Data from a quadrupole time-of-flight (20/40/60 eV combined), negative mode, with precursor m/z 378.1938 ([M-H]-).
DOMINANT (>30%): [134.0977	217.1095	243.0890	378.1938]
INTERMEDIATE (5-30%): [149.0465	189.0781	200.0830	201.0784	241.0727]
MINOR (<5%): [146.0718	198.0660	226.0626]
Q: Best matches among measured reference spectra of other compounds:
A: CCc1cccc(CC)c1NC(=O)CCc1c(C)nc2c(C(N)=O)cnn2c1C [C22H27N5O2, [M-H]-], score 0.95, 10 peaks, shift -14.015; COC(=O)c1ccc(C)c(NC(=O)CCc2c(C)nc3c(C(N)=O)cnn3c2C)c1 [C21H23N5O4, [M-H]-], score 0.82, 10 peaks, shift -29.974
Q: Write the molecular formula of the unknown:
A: C21H25N5O2
Q: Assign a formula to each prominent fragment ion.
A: 243.0890 C12H11N4O2-, 241.0727 C12H9N4O2-, 217.1095 C11H13N4O-, 201.0784 C10H9N4O-, 200.0830 C11H10N3O-, 198.0660 C11H8N3O-, 189.0781 C9H9N4O-, 134.0977 C9H12N-
Q: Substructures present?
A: amide; benzene ring; pyrazole; pyrimidine
Q: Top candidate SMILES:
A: CCc1cccc(C)c1NC(=O)CCc1c(C)nc2c(C(N)=O)cnn2c1C
